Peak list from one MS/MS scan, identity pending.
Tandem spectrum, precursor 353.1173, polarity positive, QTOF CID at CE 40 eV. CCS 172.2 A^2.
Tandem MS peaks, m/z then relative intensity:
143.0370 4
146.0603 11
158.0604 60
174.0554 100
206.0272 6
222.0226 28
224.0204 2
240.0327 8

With [M+H]+ as the ion type, we get M = 353.1173 - 1.0073 = 352.1100.
The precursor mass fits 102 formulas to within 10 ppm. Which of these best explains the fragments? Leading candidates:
C15H18FN4O3P -0.1 ppm, 100%
C14H14F2N6O3 +1.4 ppm, 99%
C16H20N2O5S +2.1 ppm, 99%
Candidates C16H20N2O5S and C15H18FN4O3P explain the spectrum equally; C16H20N2O5S is correct (+2.1 ppm, RDBE 8).
Product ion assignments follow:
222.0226 C10H8NO3S+, loss of C6H13NO2
206.0272 C10H8NO2S+, loss of C6H13NO3
158.0604 C10H8NO+, loss of C6H13NO4S
146.0603 C9H8NO+, loss of C7H13NO4S
Identity: 2-[N-(butan-2-yl)-5-methoxyquinoline-8-sulfonamido]acetic acid, C16H20N2O5S, structure c1cc(OC)c2cccnc2c1S(=O)(=O)N(CC(=O)O)C(C)CC.
